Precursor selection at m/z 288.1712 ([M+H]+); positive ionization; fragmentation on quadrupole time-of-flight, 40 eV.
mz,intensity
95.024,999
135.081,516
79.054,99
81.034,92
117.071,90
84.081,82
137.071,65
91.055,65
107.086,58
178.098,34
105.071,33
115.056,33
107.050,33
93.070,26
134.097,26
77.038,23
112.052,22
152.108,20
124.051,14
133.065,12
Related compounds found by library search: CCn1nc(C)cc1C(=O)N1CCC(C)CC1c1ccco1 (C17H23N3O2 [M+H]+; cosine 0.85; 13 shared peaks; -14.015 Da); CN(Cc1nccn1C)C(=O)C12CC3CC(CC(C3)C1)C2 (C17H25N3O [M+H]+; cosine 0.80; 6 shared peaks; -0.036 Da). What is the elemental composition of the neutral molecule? C16H21N3O2. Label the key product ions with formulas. 135.081 C9H11O+, 95.024 C4H3N2O+, 79.054 C6H7+. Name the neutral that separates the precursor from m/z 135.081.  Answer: C7H11N3O. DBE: 8. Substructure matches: amide, piperidine, furan, pyrazole. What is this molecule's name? 2-(furan-2-yl)-1-(1-propyl-1H-pyrazole-5-carbonyl)piperidine. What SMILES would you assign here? c1ccc(C2CCCCN2C(=O)c2ccnn2CCC)o1.
